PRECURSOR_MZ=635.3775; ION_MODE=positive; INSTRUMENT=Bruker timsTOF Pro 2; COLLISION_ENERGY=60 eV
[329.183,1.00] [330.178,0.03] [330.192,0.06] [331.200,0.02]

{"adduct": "[2M+Na]+", "formula": "C17H26N2O3", "fragments": "329.183 C17H26N2NaO3+"}
